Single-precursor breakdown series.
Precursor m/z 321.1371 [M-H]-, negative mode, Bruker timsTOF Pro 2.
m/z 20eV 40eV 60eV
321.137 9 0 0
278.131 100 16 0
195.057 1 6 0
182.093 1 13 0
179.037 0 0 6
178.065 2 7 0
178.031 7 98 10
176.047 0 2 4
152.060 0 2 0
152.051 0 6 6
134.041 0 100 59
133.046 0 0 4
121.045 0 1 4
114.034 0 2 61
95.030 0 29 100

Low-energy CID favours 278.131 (C14H17FN3O2-), whereas high-energy CID favours 95.030 (C6H4F-).
1. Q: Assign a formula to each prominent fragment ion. 278.131 C14H17FN3O2-; 182.093 C8H12N3O2-; 178.031 C9H5FNO2-; 134.041 C8H5FN-; 114.034 C8H4N-; 95.030 C6H4F-
2. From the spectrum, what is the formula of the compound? C15H19FN4O3
3. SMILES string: NC(=O)N1CCCN(C(=O)CNC(=O)c2cccc(F)c2)CC1
